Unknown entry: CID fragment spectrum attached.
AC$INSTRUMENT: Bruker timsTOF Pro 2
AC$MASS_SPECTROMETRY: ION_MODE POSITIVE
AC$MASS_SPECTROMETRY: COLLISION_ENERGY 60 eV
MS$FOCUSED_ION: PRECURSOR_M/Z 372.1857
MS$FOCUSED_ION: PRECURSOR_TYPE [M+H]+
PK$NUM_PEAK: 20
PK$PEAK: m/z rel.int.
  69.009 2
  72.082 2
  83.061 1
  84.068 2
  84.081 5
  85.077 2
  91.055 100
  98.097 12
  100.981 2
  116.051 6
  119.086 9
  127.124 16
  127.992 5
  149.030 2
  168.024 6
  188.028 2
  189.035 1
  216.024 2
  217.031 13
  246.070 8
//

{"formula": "C19H25N5OS", "smiles": "CCC(c1ccccc1)c1nnc(NC(=O)N2CCN(C3CC3)CC2)s1"}
